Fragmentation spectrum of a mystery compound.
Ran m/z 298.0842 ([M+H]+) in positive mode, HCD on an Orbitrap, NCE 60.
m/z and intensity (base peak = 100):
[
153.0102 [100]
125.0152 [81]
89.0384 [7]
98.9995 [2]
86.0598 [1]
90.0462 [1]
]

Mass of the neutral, [M+H]+ basis: 298.0842 - 1.0073 = 297.0769 Da
Of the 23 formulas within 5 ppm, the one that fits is C14H16ClNO4 (+0.5 ppm, RDBE 7).
Fragment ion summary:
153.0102 C8H6ClO+, loss of C6H11NO3
125.0152 C7H6Cl+, loss of C7H11NO4; chlorobenzyl
89.0384 C7H5+, loss of C7H12ClNO4
Portions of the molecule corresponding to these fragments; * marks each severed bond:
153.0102 *C(=O)c1cccc(C)c1Cl
125.0152 *c1cccc(C)c1Cl
89.0384 *c1cccc(C)c1*
Identified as Cc1cccc(C(=O)N2CCOCC2CC(=O)O)c1Cl (molecular formula C14H16ClNO4).
